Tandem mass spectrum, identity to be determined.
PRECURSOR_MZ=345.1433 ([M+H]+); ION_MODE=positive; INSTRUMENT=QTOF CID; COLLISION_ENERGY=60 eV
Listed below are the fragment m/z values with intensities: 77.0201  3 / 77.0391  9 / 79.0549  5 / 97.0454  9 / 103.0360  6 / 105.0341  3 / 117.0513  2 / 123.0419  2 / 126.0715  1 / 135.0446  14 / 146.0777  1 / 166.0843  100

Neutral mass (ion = [M+H]+): 345.1433 - 1.0073 = 344.1360 Da.
Taking C16H19F3N2O3 from the 69 candidates at 10 ppm (+3.6 ppm error, RDBE 7).
Explained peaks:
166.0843 C7H11F3N+, loss of C9H9NO3
135.0446 C8H7O2+, loss of C8H13F3N2O
105.0341 C7H5O+, loss of C9H15F3N2O2
103.0360 C5H5F2+, loss of C11H15FN2O3
97.0454 C6H6F+, loss of C10H14F2N2O3
77.0391 C6H5+, loss of C10H15F3N2O3; phenyl
Fragment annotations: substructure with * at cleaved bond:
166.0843 *CN1CCC(C(F)(F)F)CC1
135.0446 *Cc1cccc2c1OCO2
Taken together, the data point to O=C(CN1CCC(C(F)(F)F)CC1)NCc1cccc2c1OCO2 (C16H19F3N2O3).
